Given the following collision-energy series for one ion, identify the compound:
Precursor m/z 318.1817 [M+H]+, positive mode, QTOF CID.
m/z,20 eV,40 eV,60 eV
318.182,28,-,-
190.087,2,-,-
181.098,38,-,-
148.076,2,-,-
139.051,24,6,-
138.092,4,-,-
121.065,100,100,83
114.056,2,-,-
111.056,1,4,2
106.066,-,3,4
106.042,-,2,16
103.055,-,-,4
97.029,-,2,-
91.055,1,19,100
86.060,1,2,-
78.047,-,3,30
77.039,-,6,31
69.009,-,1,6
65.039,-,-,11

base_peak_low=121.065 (C8H9O+); base_peak_high=91.055 (C7H7+)
fragments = 181.098 C9H13N2O2+, 139.051 C6H7N2O2+, 121.065 C8H9O+, 106.042 C5H4N3+, 91.055 C7H7+, 78.047 C6H6+, 77.039 C6H5+, 65.039 C5H5+
formula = C17H23N3O3
smiles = COc1cccc(CNC(=O)CCCc2nc(C(C)C)no2)c1
